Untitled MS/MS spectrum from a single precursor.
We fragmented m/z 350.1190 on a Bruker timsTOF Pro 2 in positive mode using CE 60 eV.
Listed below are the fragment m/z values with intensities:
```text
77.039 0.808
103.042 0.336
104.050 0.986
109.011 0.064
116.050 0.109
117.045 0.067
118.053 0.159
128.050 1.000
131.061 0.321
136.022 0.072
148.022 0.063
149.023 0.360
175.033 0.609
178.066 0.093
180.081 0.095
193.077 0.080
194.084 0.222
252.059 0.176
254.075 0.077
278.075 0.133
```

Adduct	[M+H]+
Neutral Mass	349.1110
Precursor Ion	C17H16N7S+
Formula	C17H15N7S
Rdbe	14
Smiles	Cn1nnc(CSc2nnc(-c3ccccc3)n2-c2ccccc2)n1
